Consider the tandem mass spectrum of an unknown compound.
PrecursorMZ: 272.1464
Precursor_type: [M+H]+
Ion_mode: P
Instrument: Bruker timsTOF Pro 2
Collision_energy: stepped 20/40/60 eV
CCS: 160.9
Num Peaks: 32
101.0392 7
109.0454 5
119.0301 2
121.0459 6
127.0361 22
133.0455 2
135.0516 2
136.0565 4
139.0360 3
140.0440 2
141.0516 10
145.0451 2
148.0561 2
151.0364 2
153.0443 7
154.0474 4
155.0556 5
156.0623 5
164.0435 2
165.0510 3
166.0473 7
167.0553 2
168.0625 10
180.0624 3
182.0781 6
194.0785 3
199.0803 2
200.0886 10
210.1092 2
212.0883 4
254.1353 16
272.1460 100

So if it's [M+H]+, the molecule itself is 272.1464 - 1.0073 = 271.1391 Da.
14 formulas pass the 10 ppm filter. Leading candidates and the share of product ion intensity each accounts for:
C9H17N7O3 -0.6 ppm, 64%
C14H19F2NO2 +2.7 ppm, 70%
C8H21N3O7 +4.3 ppm, 64%
C7H16F3N7O +8.4 ppm, 64%
C9H22FN3O3S +9.3 ppm, 53%
best_formula=C14H19F2NO2 ppm_error=+2.7 rdbe=5
Fragment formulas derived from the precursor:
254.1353 C14H18F2NO+, loss of water (H2O)
200.0886 C10H12F2NO+, loss of C4H8O
168.0625 C9H8F2N+, loss of C5H12O2
141.0516 C8H7F2+, loss of C6H13NO2
127.0361 C7H5F2+, loss of C7H15NO2
Formula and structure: C14H19F2NO2; CCC(O)CN1CCOC(c2ccc(F)cc2F)C1
